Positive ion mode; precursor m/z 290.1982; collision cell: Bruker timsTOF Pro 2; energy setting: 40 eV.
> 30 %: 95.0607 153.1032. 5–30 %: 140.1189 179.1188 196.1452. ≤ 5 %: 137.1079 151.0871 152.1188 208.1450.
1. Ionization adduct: [M+H]+
2. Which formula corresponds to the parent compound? C15H23N5O
3. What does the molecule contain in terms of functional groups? tertiary amine; piperidine; pyrazole
4. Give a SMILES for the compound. CCc1nnc(C2CCCN(CCc3cn[nH]c3)C2C)o1
5. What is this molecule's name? (2S,3S)-3-(5-ethyl-1,3,4-oxadiazol-2-yl)-2-methyl-1-[2-(1H-pyrazol-4-yl)ethyl]piperidine
